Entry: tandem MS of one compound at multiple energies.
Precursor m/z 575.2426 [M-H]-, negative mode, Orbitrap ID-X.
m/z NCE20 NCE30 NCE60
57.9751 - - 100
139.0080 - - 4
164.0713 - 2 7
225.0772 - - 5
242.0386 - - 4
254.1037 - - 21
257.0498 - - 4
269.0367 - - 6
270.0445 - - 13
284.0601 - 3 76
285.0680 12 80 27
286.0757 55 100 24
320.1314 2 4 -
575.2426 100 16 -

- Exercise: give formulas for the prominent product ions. 286.0757 C13H12N5OS-; 284.0601 C13H10N5OS-; 270.0445 C12H8N5OS-; 254.1037 C13H12N5O-
- Which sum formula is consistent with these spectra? C30H36N6O4S
- 2D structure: CCOC(=O)c1cccc(NC(=O)CCCCCCCSc2nnc(Cc3nn(C)c(=O)c4ccccc34)n2C)c1
- Putative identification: IL-15-IN-1
